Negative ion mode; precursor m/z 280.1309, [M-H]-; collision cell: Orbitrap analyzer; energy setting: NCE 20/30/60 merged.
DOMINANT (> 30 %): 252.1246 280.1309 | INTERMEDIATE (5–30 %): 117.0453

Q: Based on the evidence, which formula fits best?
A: C14H15N7
Q: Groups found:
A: aniline nitrogen, benzene ring
Q: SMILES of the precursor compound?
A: N=C(N)c1ccc(N=NNc2ccc(C(=N)N)cc2)cc1
Q: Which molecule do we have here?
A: Diminazene
